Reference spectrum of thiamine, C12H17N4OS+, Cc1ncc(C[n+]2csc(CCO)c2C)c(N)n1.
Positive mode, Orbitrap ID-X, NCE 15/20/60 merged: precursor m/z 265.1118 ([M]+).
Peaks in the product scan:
ProductMz;rel_int
42.0337;17
54.0336;4
80.0491;4
81.0444;31
113.0290;5
122.0709;100
126.0369;3
144.0474;27
265.1113;4
